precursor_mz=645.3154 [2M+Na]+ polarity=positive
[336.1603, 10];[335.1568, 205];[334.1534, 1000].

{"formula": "C18H21N3O2", "precursor_ion": "C36H42N6NaO4+", "fragments": "334.1534 C18H21N3NaO2+", "instrument": "Bruker timsTOF Pro 2", "collision_energy": "stepped 20/40/60 eV", "ccs": "242.9"}
